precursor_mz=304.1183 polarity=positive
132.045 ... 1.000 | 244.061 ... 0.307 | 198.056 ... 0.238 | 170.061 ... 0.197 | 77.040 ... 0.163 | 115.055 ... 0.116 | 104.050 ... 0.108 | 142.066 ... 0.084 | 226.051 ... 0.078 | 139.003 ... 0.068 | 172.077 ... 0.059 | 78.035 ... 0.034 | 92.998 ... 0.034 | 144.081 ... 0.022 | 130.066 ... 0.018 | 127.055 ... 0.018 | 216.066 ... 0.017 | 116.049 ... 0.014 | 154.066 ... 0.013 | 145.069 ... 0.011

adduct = [M+H]+
neutral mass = 303.1107
formula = C16H17NO5
fragments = 244.061 C13H10NO4+, 198.056 C12H8NO2+, 170.061 C11H8NO+, 132.045 C8H6NO+, 77.040 C6H5+
smiles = CC(C)OCc1cccc(NC(=O)c2cc(C(=O)O)co2)c1
instrument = Bruker timsTOF Pro 2
collision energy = 20/40/60 eV combined
ccs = 182.0
